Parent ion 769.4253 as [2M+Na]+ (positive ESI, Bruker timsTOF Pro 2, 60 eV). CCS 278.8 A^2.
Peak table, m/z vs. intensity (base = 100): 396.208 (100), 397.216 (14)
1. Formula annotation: C21H31N3OS
2. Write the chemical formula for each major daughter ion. 396.208 C21H31N3NaOS+
